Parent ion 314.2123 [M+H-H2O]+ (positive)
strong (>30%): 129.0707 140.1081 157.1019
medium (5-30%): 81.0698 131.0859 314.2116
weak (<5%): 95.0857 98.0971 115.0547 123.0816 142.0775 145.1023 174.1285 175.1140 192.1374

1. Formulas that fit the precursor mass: C20H29NO3 (+2.5 ppm), C10H27F2N7O3 (+3.8 ppm), C15H30ClN5O (+5.1 ppm), C17H33NO3S (-7.6 ppm), C15H27F2N5O (-8.4 ppm); 13 CHNOPSFCl formulas within 10 ppm
2. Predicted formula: C20H29NO3
3. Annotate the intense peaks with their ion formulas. 157.1019 C12H13+, 145.1023 C11H13+, 140.1081 C8H14NO+, 131.0859 C10H11+, 129.0707 C10H9+, 81.0698 C6H9+
4. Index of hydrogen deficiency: 7
5. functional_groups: amide; alcohol; benzene ring
6. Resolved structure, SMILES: O=C(CC1(O)CCCCC1)NC(CC1CCOC1)c1ccccc1
7. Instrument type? Bruker timsTOF Pro 2
8. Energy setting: 20 eV
9. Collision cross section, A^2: 172.8
